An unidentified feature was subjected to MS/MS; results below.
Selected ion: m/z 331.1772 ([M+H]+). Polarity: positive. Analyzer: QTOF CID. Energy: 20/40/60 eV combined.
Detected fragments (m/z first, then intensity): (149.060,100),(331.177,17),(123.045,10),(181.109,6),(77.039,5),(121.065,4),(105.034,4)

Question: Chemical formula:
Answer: C17H22N4O3
Question: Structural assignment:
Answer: COC1CC(c2nc(C)n[nH]2)N(Cc2ccc3c(c2)OCCO3)C1
